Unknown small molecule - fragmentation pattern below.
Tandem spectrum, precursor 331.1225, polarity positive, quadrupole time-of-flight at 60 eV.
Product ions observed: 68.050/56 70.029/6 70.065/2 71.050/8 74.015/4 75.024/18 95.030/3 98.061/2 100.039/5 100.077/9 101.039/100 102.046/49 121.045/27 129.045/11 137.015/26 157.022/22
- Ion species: [M+H]+
- Which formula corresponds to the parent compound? C15H20ClFN2O3
- Give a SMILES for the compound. COC1CN(C(=O)NC(C)c2c(F)cccc2Cl)CC1OC
